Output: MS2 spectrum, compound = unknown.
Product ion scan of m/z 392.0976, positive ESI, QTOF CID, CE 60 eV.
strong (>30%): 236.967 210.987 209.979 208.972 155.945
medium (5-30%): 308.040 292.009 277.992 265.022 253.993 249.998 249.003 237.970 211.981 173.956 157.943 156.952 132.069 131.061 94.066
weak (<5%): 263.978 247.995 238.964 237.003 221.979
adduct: [M+H]+
precursor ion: C18H23BrN3O2+
formula: C18H22BrN3O2
groups: amide; pyridine; imidazole; aryl bromide
smiles: Cc1nc2ccc(Br)cn2c1C(=O)NC1C2CCCOC2C1(C)C
name: 6-bromo-N-{8,8-dimethyl-2-oxabicyclo[4.2.0]octan-7-yl}-2-methylimidazo[1,2-a]pyridine-3-carboxamide
